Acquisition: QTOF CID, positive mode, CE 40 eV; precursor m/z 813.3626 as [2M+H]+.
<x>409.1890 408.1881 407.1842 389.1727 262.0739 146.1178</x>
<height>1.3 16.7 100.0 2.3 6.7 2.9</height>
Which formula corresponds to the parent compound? C20H27ClN4O3. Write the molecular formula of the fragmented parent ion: C40H55Cl2N8O6+. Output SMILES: COCC1(O)CCN(C(=O)Nc2cnn(-c3ccccc3Cl)c2C(C)C)CC1.
